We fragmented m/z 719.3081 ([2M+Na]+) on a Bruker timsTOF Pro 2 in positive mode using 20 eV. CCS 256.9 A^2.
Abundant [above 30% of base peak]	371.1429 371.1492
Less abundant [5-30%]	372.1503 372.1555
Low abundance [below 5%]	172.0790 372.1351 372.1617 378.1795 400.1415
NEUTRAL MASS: 348.1586
FORMULA: C20H20N4O2
